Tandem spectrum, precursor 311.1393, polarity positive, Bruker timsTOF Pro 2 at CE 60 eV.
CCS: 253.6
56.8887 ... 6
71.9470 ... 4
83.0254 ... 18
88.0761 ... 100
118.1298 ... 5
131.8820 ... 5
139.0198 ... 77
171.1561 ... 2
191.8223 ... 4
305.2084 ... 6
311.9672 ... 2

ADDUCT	[M+H]+
FORMULA	C15H19FN2O4
PRECURSOR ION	C15H20FN2O4+
NAME	2-fluoro-6-hydroxy-N-[1-(morpholin-4-yl)-1-oxobutan-2-yl]benzamide
SMILES	CCC(NC(=O)c1c(O)cccc1F)C(=O)N1CCOCC1
